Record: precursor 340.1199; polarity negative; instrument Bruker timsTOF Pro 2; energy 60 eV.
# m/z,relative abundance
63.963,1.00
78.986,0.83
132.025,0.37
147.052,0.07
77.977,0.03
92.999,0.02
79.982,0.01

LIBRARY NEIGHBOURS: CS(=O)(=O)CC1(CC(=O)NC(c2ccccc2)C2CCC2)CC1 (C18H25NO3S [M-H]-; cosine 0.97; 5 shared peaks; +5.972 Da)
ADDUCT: [M-H]-
NEUTRAL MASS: 341.1272
FORMULA: C14H22F3NO3S
FRAGMENTS: 78.986 CH3O2S-; 77.977 CH2O2S-; 63.963 O2S-
RDBE: 3
SMILES: CS(=O)(=O)CC1(CC(=O)NC2CCCCC2C(F)(F)F)CC1
NAME: 2-[1-(methanesulfonylmethyl)cyclopropyl]-N-[2-(trifluoromethyl)cyclohexyl]acetamide
